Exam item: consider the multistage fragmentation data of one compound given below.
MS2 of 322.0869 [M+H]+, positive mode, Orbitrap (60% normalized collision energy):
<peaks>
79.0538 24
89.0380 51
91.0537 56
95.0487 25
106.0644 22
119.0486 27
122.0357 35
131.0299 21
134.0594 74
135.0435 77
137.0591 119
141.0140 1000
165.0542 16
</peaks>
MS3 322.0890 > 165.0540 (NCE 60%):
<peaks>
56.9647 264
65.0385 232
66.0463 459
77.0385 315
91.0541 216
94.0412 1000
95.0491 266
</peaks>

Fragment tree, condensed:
C16H14F2NO4+ -(C7H5F2NO)-> C9H9O3+
Question: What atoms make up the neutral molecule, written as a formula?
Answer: C16H13F2NO4
Question: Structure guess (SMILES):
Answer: c1cc(F)c(C(=O)NCc2ccc(C(=O)O)c(OC)c2)cc1F
